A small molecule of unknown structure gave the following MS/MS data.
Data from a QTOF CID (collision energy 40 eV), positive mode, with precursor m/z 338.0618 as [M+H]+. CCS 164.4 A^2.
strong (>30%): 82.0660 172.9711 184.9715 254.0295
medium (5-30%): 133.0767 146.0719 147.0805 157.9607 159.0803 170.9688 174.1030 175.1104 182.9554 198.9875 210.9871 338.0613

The [M+H]+ assignment implies a neutral mass of 338.0618 - 1.0073 = 337.0545 Da.
Elemental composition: C13H16BrN5O, +2.1 ppm, RDBE 8.
Main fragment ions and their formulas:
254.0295 C10H13BrN3+, loss of C3H4N2O
210.9871 C8H8BrN2+, loss of C5H9N3O
198.9875 C7H8BrN2+, loss of C6H9N3O
184.9715 C6H6BrN2+, loss of C7H11N3O
174.1030 C10H12N3+, loss of C3H5BrN2O
172.9711 C5H6BrN2+, loss of C8H11N3O
157.9607 C5H5BrN+, loss of C8H12N4O
146.0719 C8H8N3+, loss of C5H9BrN2O
82.0660 C5H8N+, loss of C8H9BrN4O
Proposed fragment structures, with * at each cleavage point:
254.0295 *C1CN(c2ccncc2Br)CCN1C
210.9871 *CCN(C*)c1ccncc1Br
174.1030 *c1cnccc1N1CCN(C)C(*)C1
172.9711 *N(*)c1ccncc1Br
Top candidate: 4-(3-bromopyridin-4-yl)-1-methyl-2-(3-methyl-1,2,4-oxadiazol-5-yl)piperazine, C13H16BrN5O, SMILES Cc1noc(C2CN(c3ccncc3Br)CCN2C)n1
